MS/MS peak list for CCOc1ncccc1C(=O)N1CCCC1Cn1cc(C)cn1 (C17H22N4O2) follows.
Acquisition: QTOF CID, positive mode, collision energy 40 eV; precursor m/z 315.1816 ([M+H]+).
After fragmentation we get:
dominant (above 30% of base peak) | 122.024 [C6H4NO2+], 150.056 [C8H8NO2+], 205.098 [C11H13N2O2+]
intermediate (5-30%) | 84.081 [C5H10N+], 94.029 [C5H4NO+], 233.129 [C13H17N2O2+]
CCS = 174.2
